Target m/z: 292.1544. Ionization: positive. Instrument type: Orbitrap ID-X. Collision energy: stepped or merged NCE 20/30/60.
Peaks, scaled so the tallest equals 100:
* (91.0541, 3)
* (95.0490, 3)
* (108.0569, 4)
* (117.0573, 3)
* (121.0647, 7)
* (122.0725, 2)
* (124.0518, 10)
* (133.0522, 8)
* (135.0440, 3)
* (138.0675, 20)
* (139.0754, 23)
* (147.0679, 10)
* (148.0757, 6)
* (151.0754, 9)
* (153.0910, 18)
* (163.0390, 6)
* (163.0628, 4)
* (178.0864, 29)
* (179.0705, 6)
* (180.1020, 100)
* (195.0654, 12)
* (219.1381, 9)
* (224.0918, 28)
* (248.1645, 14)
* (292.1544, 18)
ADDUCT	[M+H]+
NEUTRAL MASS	291.1471
FORMULA	C16H21NO4
SMILES	COc1cc(OC)cc(C(C(=O)O)N2CC=C(C)CC2)c1
